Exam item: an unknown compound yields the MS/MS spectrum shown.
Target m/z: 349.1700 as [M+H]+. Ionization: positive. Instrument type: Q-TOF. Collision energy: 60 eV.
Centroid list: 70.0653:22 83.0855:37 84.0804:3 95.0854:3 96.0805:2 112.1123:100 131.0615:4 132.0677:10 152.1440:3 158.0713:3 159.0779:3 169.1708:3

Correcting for [M+H]+, the parent compound comes out at 349.1700 - 1.0073 = 348.1627 Da.
Mass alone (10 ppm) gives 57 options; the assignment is C17H24N4O2S, error +2.1 ppm, RDBE 8.
Assign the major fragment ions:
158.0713 C9H8N3+, loss of C8H17NO2S
132.0677 C8H8N2+, loss of C9H17N2O2S
131.0615 C8H7N2+, loss of C9H18N2O2S
112.1123 C7H14N+, loss of C10H11N3O2S
84.0804 C5H10N+, loss of C12H15N3O2S
83.0855 C6H11+, loss of C11H14N4O2S
70.0653 C4H8N+, loss of C13H17N3O2S
Which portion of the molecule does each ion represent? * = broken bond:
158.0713 *Nc1cnn(-c2ccccc2*)c1
112.1123 *C1CCNCCC1C
84.0804 *CNCCC(*)C
The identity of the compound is CC1CCNCCC1Nc1cnn(-c2ccccc2S(C)(=O)=O)c1, formula C17H24N4O2S.
